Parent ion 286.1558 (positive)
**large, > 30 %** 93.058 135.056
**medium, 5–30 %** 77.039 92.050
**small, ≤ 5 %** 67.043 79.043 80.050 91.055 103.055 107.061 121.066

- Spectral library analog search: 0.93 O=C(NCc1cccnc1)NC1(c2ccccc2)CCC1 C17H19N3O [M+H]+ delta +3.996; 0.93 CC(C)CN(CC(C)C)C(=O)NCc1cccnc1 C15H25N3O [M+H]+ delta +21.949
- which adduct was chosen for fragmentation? [M+H]+
- Top-ranked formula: C16H19N3O2
- Key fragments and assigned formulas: 135.056 C7H7N2O+, 93.058 C6H7N+, 92.050 C6H6N+
- Report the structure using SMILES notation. CC(c1cccc(O)c1)N(C)C(=O)NCc1cccnc1
- MS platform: Bruker timsTOF Pro 2
- Which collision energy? 60 eV
- Collision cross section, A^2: 162.8
